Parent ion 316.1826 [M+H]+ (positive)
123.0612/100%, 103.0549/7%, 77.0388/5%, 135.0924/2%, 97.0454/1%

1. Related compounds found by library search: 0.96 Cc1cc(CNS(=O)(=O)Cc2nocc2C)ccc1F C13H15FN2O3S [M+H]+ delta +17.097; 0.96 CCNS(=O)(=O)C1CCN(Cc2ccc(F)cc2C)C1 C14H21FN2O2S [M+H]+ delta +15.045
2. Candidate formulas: C18H22FN3O (+2.0 ppm), C11H19F2N9 (+6.9 ppm), C13H25N5O2S (+7.7 ppm), C12H27ClFN3O3 (+9.0 ppm), C11H27FN3O4P (+9.5 ppm); 22 CHNOPSFCl formulas within 10 ppm
3. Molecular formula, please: C18H22FN3O
4. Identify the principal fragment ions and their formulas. 123.0612 C8H8F+, 77.0388 C6H5+
5. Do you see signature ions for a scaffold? 77.0388 = phenyl
6. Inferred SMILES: Cc1ccc(F)c(Cn2nc(C)c(C3CCCC(=O)N3)c2C)c1
7. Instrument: Bruker timsTOF Pro 2
8. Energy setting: 40 eV
9. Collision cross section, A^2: 179.6
